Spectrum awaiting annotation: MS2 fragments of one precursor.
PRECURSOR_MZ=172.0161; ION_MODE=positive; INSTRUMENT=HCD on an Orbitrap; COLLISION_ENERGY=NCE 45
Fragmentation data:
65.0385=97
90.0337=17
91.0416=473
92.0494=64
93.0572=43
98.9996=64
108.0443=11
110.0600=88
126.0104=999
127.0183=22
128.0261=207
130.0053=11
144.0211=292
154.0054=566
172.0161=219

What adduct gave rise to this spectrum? [M+H]+. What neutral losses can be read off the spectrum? H2O (water) to 154.0054; CO (carbon monoxide) to 144.0211; CO2 (carbon dioxide) to 128.0261; CH2O2 (formic acid (or H2O + CO)) to 126.0104. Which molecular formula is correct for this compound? C7H6ClNO2. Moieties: carboxylic acid, pyridine, aryl chloride. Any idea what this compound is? 5-Chloro-4-methylnicotinic acid. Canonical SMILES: Cc1c(Cl)cncc1C(=O)O.
